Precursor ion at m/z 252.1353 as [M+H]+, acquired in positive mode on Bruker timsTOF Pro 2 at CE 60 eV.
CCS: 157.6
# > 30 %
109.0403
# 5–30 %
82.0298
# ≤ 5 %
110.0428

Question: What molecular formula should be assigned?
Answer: C12H17N3O3
Question: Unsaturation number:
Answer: 6
Question: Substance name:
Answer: rac-(2R,4R)-2-methyl-1-(5-methyl-1H-pyrazole-4-carbonyl)piperidine-4-carboxylic acid
Question: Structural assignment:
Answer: Cc1[nH]ncc1C(=O)N1CCC(C(=O)O)CC1C
